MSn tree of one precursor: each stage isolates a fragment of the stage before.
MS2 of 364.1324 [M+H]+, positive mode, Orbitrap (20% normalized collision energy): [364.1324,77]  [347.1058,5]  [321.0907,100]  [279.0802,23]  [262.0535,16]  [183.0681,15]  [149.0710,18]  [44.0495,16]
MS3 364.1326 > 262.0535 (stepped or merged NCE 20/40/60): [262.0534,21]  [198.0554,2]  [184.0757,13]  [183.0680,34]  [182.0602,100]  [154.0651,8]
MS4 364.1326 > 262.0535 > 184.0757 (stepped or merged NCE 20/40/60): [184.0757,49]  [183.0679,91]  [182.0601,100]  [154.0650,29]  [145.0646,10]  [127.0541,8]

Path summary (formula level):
C17H22N3O4S+ -(C4H10N2O)-> C13H12NO3S+ -(CH2O2S)-> C12H10NO+
MolecularFormula:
C17H21N3O4S
Output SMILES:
CC(N)CC(=O)NCc1cccnc1Oc1cccc(S(C)(=O)=O)c1
